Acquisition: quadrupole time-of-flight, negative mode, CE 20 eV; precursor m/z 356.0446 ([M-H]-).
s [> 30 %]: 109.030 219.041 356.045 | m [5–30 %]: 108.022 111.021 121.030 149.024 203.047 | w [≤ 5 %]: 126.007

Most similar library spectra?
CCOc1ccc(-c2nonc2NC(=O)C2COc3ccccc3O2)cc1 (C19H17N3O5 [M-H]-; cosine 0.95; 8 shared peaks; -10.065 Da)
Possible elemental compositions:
C17H12ClN3O4 (+0.7 ppm), C10H12ClN9O2S (-1.2 ppm), C15H8FN5O5 (+2.6 ppm), C15H11N5O4S (-3.6 ppm); 128 CHNOPSFCl formulas within 10 ppm
Give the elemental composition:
C17H12ClN3O4
What's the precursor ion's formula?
C17H11ClN3O4-
Which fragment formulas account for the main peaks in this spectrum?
149.024 C8H5O3-; 121.030 C7H5O2-; 109.030 C6H5O2-
Name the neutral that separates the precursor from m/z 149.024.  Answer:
C9H6ClN3O
Propose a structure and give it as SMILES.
O=C(Nc1nonc1-c1ccc(Cl)cc1)C1COc2ccccc2O1
Name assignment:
N-[4-(4-chlorophenyl)-1,2,5-oxadiazol-3-yl]-2,3-dihydro-1,4-benzodioxine-2-carboxamide
